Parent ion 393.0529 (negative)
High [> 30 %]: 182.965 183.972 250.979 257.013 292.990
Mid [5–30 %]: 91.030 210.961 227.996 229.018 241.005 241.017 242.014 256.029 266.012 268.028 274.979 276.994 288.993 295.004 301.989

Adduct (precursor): [M-H]-. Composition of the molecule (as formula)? C17H16Cl2N4O3. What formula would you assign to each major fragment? 295.004 C13H9Cl2N2O2-, 276.994 C13H7Cl2N2O-, 250.979 C11H5Cl2N2O-, 183.972 C8H4Cl2N-, 182.965 C8H3Cl2N-. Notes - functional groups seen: amide, alcohol, benzene ring, indole, pyrrolidine, aryl chloride. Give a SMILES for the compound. C(=O)(c1[nH]c2ccc(Cl)cc2c1Cl)N1CC(O)CC1c1nnc(CC)o1. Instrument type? Bruker timsTOF Pro 2. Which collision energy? 40 eV. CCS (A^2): 183.9.
